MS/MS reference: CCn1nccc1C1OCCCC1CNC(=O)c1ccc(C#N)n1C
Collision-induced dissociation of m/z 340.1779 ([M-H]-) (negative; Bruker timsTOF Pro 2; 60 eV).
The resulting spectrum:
> 30 %: 89.0152 [C5HN2-], 90.0232 [C5H2N2-], 105.0466 [C6H5N2-]
5–30 %: 103.0311 [C6H3N2-]
≤ 5 %: 78.0346 [C5H4N-]
Collision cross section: 184.2
